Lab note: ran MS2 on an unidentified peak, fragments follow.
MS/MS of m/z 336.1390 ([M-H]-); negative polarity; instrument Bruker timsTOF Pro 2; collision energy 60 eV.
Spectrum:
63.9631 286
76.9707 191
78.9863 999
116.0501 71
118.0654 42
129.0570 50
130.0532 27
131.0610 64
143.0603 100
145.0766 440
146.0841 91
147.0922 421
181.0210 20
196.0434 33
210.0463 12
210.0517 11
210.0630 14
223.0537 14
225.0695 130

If [M-H]- is correct, the neutral compound is 336.1390 + 1.0073 = 337.1463 Da.
The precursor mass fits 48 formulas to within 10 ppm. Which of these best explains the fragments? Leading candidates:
C16H23N3O3S +0.8 ppm, 100%
C10H24N7O2PS +3.8 ppm, 100%
C9H20FN9O2S +5.4 ppm, 100%
Fragment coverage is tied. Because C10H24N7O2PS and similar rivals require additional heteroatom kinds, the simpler C16H23N3O3S is chosen (+0.8 ppm; RDBE 7).
Product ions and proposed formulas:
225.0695 C10H13N2O2S-, loss of C6H9NO
147.0922 C9H11N2-, loss of C7H11NO3S
145.0766 C9H9N2-, loss of C7H13NO3S
143.0603 C9H7N2-, loss of C7H15NO3S
78.9863 CH3O2S-, loss of C15H19N3O
76.9707 CHO2S-, loss of C15H21N3O
63.9631 O2S-, loss of C16H22N3O
These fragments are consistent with 5-methanesulfonamido-N-(3-methylbut-2-en-1-yl)-1,2,3,4-tetrahydroisoquinoline-2-carboxamide, C16H23N3O3S (c1(NS(C)(=O)=O)cccc2c1CCN(C(=O)NCC=C(C)C)C2).
